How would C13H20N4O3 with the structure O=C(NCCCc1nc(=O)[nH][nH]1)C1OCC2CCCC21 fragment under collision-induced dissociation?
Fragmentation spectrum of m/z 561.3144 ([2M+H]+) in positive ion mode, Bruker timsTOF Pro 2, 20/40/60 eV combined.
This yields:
#mass	I	ion
93.070	4.5	C7H9+
111.081	21.5	C7H11O+
126.066	2.1	C5H8N3O+
143.093	3.5	C5H11N4O+
263.150	2.1	C13H19N4O2+
281.162	100.0	C13H21N4O3+
